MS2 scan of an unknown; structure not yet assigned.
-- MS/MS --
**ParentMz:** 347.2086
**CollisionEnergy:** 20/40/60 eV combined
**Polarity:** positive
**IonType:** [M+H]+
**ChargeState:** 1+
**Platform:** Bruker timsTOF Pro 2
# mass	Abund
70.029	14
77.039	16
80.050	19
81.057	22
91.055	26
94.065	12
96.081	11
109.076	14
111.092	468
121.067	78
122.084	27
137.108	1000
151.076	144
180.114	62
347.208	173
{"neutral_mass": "346.2005", "precursor_ion": "C18H27N4O3+", "fragments": "151.076 C9H11O2+, 137.108 C8H13N2+, 111.092 C6H11N2+", "diagnostic_ions": "121.067 = methoxybenzyl; 91.055 = benzyl/tropylium", "formula": "C18H26N4O3", "rdbe": "8", "groups": "methoxy; urea; benzene ring; pyrazole", "smiles": "COc1ccc(CNC(=O)NC(C)c2c(C)nn(C)c2C)c(OC)c1"}
